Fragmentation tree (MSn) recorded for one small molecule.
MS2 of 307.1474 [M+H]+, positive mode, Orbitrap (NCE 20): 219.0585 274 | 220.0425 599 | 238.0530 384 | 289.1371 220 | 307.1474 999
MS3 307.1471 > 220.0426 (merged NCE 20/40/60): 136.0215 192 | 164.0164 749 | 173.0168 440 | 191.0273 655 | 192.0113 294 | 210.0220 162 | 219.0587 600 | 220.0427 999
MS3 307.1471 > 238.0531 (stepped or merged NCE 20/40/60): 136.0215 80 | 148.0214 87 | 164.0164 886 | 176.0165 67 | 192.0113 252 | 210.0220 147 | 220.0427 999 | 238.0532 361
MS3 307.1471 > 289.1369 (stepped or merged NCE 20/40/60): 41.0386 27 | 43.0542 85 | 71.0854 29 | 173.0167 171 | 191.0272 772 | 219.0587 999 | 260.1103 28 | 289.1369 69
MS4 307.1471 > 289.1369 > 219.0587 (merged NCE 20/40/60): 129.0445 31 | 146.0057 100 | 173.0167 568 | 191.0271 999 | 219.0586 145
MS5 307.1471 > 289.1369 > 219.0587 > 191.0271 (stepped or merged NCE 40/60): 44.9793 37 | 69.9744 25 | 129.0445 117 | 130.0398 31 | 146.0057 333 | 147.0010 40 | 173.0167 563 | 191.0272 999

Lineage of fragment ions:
C16H23N2O2S+ -(C5H13N)-> C11H10NO2S+
C16H23N2O2S+ -(H2O)-> C16H21N2OS+ -(C5H10)-> C11H11N2OS+ -(C2H4)-> C9H7N2OS+
formula	C16H22N2O2S
smiles	CCn1ccc2sc(C)c(C(=O)NCCC(C)C)c2c1=O
